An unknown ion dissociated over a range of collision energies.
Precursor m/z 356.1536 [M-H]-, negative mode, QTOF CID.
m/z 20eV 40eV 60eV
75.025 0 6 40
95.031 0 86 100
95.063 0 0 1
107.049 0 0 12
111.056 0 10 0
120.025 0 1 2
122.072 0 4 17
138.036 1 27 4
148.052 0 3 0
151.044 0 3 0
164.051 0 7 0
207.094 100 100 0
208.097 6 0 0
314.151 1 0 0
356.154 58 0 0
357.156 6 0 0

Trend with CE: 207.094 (C11H12FN2O-) dominant early, 95.031 (C6H4F-) dominant late.
Question: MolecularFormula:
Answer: C18H20FN5O2
Question: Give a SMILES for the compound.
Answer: c1(NC(=O)N2CCN(C(=O)c3cccc(F)c3)CC2)cnc(CC)nc1
